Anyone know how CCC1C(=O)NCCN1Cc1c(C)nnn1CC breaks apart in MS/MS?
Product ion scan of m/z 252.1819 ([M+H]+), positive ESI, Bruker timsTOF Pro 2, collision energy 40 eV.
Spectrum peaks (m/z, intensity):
S (above 30% of base peak)	84.0561 [C3H6N3+] / 84.0812 [C5H10N+] / 112.0878 [C5H10N3+] / 113.1080 [C6H13N2+]
M (5-30%)	70.0655 [C4H8N+] / 96.0818 [C6H10N+] / 141.1033 [C7H13N2O+]
